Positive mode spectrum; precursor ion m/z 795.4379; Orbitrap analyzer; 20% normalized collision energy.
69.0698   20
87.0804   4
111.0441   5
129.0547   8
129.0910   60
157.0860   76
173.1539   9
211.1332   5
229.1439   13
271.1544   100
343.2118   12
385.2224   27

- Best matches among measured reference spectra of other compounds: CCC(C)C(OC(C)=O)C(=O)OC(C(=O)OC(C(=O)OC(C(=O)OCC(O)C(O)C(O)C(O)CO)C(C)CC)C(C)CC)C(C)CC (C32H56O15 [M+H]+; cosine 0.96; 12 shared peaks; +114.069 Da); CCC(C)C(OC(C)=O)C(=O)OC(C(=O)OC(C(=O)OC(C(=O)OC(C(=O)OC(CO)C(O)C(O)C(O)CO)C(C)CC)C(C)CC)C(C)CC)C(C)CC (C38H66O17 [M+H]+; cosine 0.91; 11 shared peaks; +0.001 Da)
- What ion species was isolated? [M+H]+
- What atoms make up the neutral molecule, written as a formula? C38H66O17
- What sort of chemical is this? Carboxylic acids and derivatives / Hexacarboxylic acids and derivatives
- Assigned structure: OCC(O)C(O)C(O)C(O)COC(=O)C(OC(=O)C(OC(=O)C(OC(=O)C(OC(=O)C(OC(C)=O)C(C)CC)C(C)CC)C(C)CC)C(C)CC)C(C)CC
